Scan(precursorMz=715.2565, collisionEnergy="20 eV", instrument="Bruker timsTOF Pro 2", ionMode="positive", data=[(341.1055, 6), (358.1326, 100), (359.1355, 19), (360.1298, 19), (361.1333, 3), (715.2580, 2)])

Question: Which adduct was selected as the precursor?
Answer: [2M+H]+
Question: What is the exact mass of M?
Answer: 357.1244
Question: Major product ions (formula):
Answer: 341.1055 C19H18ClN2O2+
Question: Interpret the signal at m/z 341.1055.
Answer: C19H18ClN2O2+
Question: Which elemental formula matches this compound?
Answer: C19H20ClN3O2
Question: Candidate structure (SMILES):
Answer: Cc1ccccc1N1CCCC(Nc2ccc(Cl)c(C(N)=O)c2)C1=O
Question: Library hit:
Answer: 2-chloro-5-{[1-(2-methylphenyl)-2-oxopiperidin-3-yl]amino}benzamide
